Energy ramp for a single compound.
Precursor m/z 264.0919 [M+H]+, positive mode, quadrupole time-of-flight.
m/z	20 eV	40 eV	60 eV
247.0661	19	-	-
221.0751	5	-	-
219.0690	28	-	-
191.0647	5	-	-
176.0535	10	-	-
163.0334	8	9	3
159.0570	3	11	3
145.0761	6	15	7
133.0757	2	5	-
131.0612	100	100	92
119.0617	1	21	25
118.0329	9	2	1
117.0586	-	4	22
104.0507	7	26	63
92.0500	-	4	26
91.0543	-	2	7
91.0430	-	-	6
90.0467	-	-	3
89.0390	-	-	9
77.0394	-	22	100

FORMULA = C11H13N5OS
SMILES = CC(SCc1nnnn1-c1ccccc1)C(N)=O
